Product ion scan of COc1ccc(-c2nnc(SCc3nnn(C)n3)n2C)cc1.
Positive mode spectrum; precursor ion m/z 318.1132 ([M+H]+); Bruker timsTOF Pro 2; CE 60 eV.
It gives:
s (over 30%): 134.060, 133.053, 148.076, 103.042 | m (5 to 30%): 179.051, 178.044, 220.055, 222.070
